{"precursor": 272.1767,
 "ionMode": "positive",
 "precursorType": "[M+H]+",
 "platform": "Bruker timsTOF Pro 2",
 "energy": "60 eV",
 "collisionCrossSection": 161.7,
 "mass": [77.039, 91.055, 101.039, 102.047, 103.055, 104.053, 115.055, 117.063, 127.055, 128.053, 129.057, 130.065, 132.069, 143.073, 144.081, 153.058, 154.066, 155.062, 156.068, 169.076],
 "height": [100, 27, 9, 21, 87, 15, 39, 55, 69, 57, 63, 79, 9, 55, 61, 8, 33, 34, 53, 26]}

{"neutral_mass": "271.1685", "precursor_ion": "C16H22N3O+", "fragments": "130.065 C9H8N+, 103.055 C8H7+, 77.039 C6H5+", "diagnostic_ions": "91.055 = benzyl/tropylium; 77.039 = phenyl", "formula": "C16H21N3O", "rdbe": "8", "groups": "secondary amine, benzene ring, pyrazole", "smiles": "CC1OCCC1NCc1ccccc1-n1ccc(C)n1"}
